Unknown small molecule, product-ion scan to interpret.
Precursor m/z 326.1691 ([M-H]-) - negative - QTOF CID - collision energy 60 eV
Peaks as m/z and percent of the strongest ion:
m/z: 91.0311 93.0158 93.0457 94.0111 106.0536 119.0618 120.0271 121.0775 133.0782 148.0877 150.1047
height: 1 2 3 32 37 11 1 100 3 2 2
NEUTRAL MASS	327.1758
PRECURSOR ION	C16H22F2N3O2-
FRAGMENTS	121.0775 C7H9N2-; 119.0618 C7H7N2-; 106.0536 C6H6N2-; 94.0111 C2H2F2NO-
FORMULA	C16H23F2N3O2
RDBE	6
GROUPS	amide, alcohol, piperidine, pyrazole
NAME	2,2-difluoro-2-(1-hydroxycyclohexyl)-1-[4-(1H-pyrazol-5-yl)piperidin-1-yl]ethan-1-one
SMILES	O=C(N1CCC(c2ccn[nH]2)CC1)C(F)(F)C1(O)CCCCC1
